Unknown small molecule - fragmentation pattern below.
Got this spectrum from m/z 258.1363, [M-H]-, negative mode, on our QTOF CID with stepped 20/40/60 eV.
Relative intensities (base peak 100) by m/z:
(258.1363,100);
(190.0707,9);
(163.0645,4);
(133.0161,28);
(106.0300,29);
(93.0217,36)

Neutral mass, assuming [M-H]-: 258.1363 + 1.0073 = 259.1436 Da.
Got 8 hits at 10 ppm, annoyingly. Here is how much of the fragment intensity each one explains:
C13H17N5O +1.0 ppm, 91%
C10H18FN5O2 -3.4 ppm, 65%
C11H22N3O2P -5.4 ppm, 65%
C12H21NO5 +6.2 ppm, 69%
Fragment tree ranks C13H17N5O first (+1.0 ppm, RDBE 8).
Fragment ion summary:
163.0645 C7H7N4O-, loss of C6H9N
133.0161 C5HN4O-, loss of C8H15N
93.0217 C3HN4-, loss of C10H15NO
Observed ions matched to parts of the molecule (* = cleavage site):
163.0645 *c1ncn(CC(=O)N(*)C2CC2)n1
133.0161 *C(=O)Cn1cnc(C#N)n1
93.0217 *n1cnc(C#N)n1
Output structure N#Cc1ncn(CC(=O)N(C2CCCC2)C2CC2)n1, formula C13H17N5O.
